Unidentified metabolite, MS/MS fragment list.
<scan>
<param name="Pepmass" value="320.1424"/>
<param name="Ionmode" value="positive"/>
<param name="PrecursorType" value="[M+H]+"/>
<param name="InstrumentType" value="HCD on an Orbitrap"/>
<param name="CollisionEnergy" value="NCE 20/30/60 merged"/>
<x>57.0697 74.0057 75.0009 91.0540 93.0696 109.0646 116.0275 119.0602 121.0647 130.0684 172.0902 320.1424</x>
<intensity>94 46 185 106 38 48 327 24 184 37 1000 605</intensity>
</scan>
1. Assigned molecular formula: C16H21N3O2S
2. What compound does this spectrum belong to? N-[5-(2,2-dimethylpropyl)-1,3,4-thiadiazol-2-yl]-2-(2-methoxyphenyl)acetamide
3. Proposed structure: COc1ccccc1CC(=O)Nc1nnc(CC(C)(C)C)s1
